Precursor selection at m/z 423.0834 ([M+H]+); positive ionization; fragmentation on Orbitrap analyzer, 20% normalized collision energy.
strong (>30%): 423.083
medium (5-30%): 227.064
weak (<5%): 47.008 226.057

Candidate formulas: C13H20FN6O3PS2 (+0.3 ppm), C22H18N2O3S2 (+0.6 ppm), C14H17ClF6N4S (-1.3 ppm), C17H25Cl2N2O2PS (+2.3 ppm), C13H25Cl2FN4O2S2 (-4.4 ppm); 150 CHNOPSFCl formulas within 5 ppm
What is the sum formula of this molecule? C22H18N2O3S2
Major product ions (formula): 227.064 C13H11N2S+
Translate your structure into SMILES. Cc1ccc(S(=O)(=O)CC(=O)Nc2nc(-c3ccc4ccccc4c3)cs2)cc1
